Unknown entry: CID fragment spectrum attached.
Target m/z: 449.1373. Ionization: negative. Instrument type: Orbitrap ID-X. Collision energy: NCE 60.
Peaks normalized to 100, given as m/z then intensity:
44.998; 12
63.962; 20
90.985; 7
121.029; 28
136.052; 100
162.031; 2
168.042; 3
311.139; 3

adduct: [M+HCOO]-
formula: C20H24N2O5S
groups: amide, methoxy, aniline nitrogen, sulfonamide, benzene ring
smiles: COc1ccc(CC(=O)Nc2cc(N3CCCS3(=O)=O)ccc2C)cc1OC
